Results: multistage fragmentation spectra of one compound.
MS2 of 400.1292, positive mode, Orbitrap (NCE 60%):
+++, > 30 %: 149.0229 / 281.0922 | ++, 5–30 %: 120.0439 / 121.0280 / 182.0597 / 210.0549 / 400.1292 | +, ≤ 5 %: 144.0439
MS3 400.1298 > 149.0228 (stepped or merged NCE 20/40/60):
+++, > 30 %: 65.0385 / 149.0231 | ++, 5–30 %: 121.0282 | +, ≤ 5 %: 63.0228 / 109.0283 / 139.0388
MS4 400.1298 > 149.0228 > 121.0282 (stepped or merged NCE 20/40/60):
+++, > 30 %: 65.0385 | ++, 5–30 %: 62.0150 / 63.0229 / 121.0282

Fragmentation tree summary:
C23H18N3O4+ -(C15H13N3O)-> C8H5O3+ -(CO)-> C7H5O2+
1. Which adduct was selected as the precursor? [M+H]+
2. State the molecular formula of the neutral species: C23H17N3O4
3. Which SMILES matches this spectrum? c1ccc2nc(C)n(-c3cccc(NC(=O)c4ccc5c(c4)OCO5)c3)c(=O)c2c1
